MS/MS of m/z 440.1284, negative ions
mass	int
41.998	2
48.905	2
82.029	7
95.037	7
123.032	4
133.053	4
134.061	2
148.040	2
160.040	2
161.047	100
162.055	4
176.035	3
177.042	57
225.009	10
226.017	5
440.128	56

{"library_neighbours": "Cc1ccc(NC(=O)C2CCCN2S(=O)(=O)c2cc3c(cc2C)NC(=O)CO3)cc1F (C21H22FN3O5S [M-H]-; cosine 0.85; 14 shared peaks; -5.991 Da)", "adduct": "[M-H]-", "candidate_formulas": "C22H23N3O5S (-0.4 ppm), C13H25FN7O5PS (-0.6 ppm), C21H29FNO2PS2 (-1.0 ppm); 116 CHNOPSFCl formulas within 5 ppm", "formula": "C22H23N3O5S", "fragments": "226.017 C9H8NO4S-; 225.009 C9H7NO4S-; 162.055 C9H8NO2-; 161.047 C9H7NO2-; 133.053 C8H7NO-; 95.037 C5H5NO-; 82.029 C4H4NO-", "diagnostic_ions": "41.998 = cyanate", "smiles": "Cc1cc2c(cc1S(=O)(=O)N1CCCC1C(=O)N1CCc3ccccc31)OCC(=O)N2", "name": "7-{[2-(2,3-DIHYDRO-1H-INDOLE-1-CARBONYL)PYRROLIDIN-1-YL]SULFONYL}-6-METHYL-3,4-DIHYDRO-2H-1,4-BENZOXAZIN-3-ONE", "instrument": "Orbitrap ID-X", "collision_energy": "NCE 20/45/60 merged"}
